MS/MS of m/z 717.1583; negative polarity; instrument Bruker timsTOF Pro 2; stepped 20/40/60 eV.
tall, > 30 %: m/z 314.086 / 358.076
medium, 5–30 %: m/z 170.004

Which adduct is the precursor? [2M-H]-. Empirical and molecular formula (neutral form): C18H17NO5S. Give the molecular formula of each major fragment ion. 358.076 C18H16NO5S-, 314.086 C17H16NO3S-, 170.004 C7H6O3S-. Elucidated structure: COc1cc(C(=O)O)ccc1S(=O)(=O)N1CC2(CC2)c2ccccc21.
